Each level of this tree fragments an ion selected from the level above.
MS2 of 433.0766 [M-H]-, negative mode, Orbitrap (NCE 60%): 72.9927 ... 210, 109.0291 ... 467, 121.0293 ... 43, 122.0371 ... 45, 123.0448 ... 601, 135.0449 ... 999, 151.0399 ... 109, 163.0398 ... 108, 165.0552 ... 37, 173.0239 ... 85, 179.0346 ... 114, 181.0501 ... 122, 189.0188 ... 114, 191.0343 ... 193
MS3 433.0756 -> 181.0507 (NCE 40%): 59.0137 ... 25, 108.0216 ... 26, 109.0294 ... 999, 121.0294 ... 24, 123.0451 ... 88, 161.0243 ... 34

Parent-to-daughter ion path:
C20H17O11- -(C11H8O7)-> C9H9O4-
{"formula": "C20H18O11", "smiles": "O=C(C=Cc1ccc(O)c(O)c1)OC(C(=O)O)C(O)(Cc1ccc(O)c(O)c1)C(=O)O", "name": "Fukinolic acid"}
